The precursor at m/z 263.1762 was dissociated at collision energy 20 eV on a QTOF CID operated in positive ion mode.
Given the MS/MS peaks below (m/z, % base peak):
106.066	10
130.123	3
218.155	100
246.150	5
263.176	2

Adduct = [M+H]+
Formula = C15H22N2O2
Name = 2-amino-1-(2-ethyl-6-methylmorpholin-4-yl)-2-phenylethan-1-one
Smiles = CCC1CN(C(=O)C(N)c2ccccc2)CC(C)O1
